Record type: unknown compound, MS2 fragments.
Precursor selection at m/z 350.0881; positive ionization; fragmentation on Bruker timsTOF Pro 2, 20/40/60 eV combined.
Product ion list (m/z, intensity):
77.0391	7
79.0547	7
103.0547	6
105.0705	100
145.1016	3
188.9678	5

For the [M+H]+ case the neutral comes to 350.0881 - 1.0073 = 349.0808 Da.
Formula: C17H19NO3S2, +0.5 ppm, RDBE 9 (one of 96 candidates at 10 ppm).
Subformula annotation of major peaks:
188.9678 C6H5O3S2+, loss of C11H15N
105.0705 C8H9+, loss of C9H11NO3S2
103.0547 C8H7+, loss of C9H13NO3S2
79.0547 C6H7+, loss of C11H13NO3S2
77.0391 C6H5+, loss of C11H15NO3S2; phenyl
Answer: C17H19NO3S2, S(C)(=O)(=O)c1ccsc1C(=O)N(Cc1cccc(C)c1)C1CC1
